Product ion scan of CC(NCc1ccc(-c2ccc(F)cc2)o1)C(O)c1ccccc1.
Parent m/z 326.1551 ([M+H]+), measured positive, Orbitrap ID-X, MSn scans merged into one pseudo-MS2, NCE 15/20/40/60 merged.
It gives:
mz 175.0553 intensity 100 / mz 146.0525 intensity 33 / mz 123.0241 intensity 18 / mz 75.0228 intensity 12 / mz 145.0648 intensity 12 / mz 147.0603 intensity 9 / mz 113.0397 intensity 8 / mz 126.0463 intensity 6 / mz 120.0369 intensity 6 / mz 127.0542 intensity 5
